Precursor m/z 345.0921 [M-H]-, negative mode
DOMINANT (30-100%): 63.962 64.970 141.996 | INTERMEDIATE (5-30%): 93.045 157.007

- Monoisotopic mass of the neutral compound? 346.0987
- Formulas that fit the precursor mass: C10H15F5N6S (-1.5 ppm), C17H18N2O4S (+1.9 ppm), C14H16F6O3 (-2.9 ppm), C11H19N6O3PS (+4.9 ppm); 46 CHNOPSFCl formulas within 5 ppm
- Molecular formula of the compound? C17H18N2O4S
- Precursor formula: C17H17N2O4S-
- Exercise: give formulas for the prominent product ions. 64.970 HO2S-; 63.962 O2S-
- Candidate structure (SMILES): c1(C(=O)O)cncc(S(=O)(=O)N2CCC(Cc3ccccc3)C2)c1
- Instrument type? Orbitrap ID-X
- Collision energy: NCE 60
